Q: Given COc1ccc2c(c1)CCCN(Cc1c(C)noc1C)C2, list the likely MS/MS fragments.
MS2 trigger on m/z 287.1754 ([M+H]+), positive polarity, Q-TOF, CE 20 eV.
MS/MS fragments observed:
# INTENSE (> 30 %)
110.0602 [C6H8NO+],178.1227 [C11H16NO+],287.1755 [C17H23N2O2+]
# MODERATE (5–30 %)
68.0499 [C4H6N+],135.0808 [C9H11O+],161.0963 [C11H13O+],176.1072 [C11H14NO+]
# FAINT (≤ 5 %)
147.0807 [C10H11O+],244.1333 [C15H18NO2+]
